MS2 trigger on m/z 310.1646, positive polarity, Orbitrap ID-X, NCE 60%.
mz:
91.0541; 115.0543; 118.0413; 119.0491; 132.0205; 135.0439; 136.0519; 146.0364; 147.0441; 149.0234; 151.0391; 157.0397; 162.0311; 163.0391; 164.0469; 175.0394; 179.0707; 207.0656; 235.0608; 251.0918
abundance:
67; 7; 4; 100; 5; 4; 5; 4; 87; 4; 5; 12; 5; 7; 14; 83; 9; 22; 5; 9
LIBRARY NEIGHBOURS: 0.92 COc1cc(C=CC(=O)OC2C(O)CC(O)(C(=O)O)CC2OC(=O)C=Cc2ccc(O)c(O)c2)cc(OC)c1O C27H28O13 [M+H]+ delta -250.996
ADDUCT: [M]+
FORMULA: C16H24NO5+
FRAGMENTS: 207.0656 C11H11O4+, 175.0394 C10H7O3+, 147.0441 C9H7O2+, 119.0491 C8H7O+, 91.0541 C7H7+
DIAGNOSTIC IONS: 163.0391 = caffeoyl acylium, 147.0441 = coumaroyl acylium, 91.0541 = benzyl/tropylium
NP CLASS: Shikimates and Phenylpropanoids; Phenylpropanoids (C6-C3)
SMILES: O(C)c1cc(C=CC(=O)OCC[N+](C)(C)C)cc(OC)c1O
NAME: sinapine iodide
MAIN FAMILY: Brassicaceae
